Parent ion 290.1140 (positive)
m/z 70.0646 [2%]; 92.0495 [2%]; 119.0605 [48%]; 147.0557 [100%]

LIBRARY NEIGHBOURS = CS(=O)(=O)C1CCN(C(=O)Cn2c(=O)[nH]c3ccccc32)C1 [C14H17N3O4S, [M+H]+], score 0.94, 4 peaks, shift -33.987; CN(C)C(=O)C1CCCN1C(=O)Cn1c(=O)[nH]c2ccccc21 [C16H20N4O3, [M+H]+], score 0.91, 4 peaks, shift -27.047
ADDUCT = [M+H]+
NEUTRAL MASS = 289.1063
FORMULA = C14H15N3O4
FRAGMENTS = 147.0557 C8H7N2O+; 119.0605 C7H7N2+
RDBE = 9
GROUPS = carboxylic acid, amide, benzene ring, imidazole
SMILES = c1(=O)[nH]c2ccccc2n1CC(=O)N(CC(=O)O)C1CC1
INSTRUMENT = Bruker timsTOF Pro 2
COLLISION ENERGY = 40 eV
CCS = 162.7
